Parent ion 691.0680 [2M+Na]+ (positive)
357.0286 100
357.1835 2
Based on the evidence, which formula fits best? C12H15ClN2O5S
Total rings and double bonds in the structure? 6
Instrument: Bruker timsTOF Pro 2
Which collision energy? 20 eV
CCS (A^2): 246.5
